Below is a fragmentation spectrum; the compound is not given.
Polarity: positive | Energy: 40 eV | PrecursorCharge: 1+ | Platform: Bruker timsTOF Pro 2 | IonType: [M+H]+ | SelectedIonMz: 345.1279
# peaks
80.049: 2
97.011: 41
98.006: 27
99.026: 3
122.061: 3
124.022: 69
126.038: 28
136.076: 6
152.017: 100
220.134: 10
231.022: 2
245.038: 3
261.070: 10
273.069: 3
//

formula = C18H20N2O3S
smiles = O=C(Nc1ccc(OCC2CCOC2)cc1)c1scnc1C1CC1
